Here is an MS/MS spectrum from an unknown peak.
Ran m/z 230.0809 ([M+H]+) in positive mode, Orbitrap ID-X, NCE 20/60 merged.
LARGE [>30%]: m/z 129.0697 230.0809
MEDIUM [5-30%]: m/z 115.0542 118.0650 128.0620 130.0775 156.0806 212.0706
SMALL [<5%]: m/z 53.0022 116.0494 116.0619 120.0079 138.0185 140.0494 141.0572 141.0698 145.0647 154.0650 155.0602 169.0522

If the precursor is [M+H]+, then M = 230.0809 - 1.0073 = 229.0736 Da.
The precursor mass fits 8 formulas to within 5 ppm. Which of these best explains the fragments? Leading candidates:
C11H13F2NS -0.2 ppm, 69%
C13H11NO3 -1.2 ppm, 99%
C5H13ClFN5O2 -2.4 ppm, 20%
C7H12N5O2P +3.3 ppm, 84%
C6H17ClN3O2P -4.7 ppm, 62%
Assigning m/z 138.0185 as C6H4NO3+ works for C13H11NO3; the same peak has no subformula in C7H12N5O2P.
The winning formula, C13H11NO3, shows a -1.2 ppm deviation and RDBE 9.
Subformula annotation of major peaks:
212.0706 C13H10NO2+, loss of water (H2O)
169.0522 C11H7NO+, loss of C2H5O2
156.0806 C11H10N+, loss of C2H2O3
141.0572 C10H7N+, loss of C3H5O3
Each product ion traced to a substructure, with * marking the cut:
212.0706 *C(=O)c1ccc(-c2cccc(C)c2)[nH]c1=O
169.0522 *c1cccc(-c2ccc(*)c(=O)[nH]2)c1
Annotation: OC(=O)c1ccc(-c2cccc(C)c2)[nH]c1=O, C13H11NO3
